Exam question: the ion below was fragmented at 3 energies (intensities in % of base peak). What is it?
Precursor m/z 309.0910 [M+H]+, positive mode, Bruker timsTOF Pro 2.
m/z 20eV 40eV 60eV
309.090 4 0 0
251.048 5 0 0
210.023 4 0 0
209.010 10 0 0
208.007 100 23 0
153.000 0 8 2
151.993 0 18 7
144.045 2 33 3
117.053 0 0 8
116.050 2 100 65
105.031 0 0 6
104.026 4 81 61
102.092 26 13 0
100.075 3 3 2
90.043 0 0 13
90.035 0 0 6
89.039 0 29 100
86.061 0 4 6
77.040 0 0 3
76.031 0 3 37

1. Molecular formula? C14H16N2O4S
2. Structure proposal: CC1COCCN1S(=O)(=O)c1ccccc1-c1ccno1
